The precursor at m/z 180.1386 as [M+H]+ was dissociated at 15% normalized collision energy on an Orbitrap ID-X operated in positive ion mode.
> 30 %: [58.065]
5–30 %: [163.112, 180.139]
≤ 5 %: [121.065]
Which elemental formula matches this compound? C11H17NO. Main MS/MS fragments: 163.112 C11H15O+; 58.065 C3H8N+. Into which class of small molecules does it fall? Phenol ethers. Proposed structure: Cc1cccc(C)c1OCC(C)N. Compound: Mexiletine.
